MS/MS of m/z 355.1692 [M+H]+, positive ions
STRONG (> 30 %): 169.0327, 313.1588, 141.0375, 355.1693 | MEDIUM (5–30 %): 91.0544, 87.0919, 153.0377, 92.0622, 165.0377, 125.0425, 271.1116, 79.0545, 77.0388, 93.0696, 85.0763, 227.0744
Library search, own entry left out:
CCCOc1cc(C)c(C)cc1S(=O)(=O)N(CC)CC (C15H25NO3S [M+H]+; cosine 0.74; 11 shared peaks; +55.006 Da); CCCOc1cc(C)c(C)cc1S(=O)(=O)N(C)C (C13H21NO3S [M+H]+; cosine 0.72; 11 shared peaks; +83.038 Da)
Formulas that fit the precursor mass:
C17H26N2O4S (+1.7 ppm), C15H28F2N2OS2 (+2.3 ppm), C18H27FN2S2 (+5.5 ppm), C17H23FN2O5 (+8.0 ppm), C10H18F4N10 (-9.3 ppm); 62 CHNOPSFCl formulas within 10 ppm
Molecular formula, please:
C17H26N2O4S
Main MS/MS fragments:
313.1588 C15H25N2O3S+, 169.0327 C8H9O2S+, 165.0377 C9H9OS+, 153.0377 C8H9OS+, 141.0375 C7H9OS+, 92.0622 C7H8+, 91.0544 C7H7+, 87.0919 C4H11N2+
Any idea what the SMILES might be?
c1(OCCC)cc(C)c(C)cc1S(=O)(=O)N1CCN(C(C)=O)CC1
Instrument:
Bruker timsTOF Pro 2
Which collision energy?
20/40/60 eV combined
CCS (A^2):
185.3
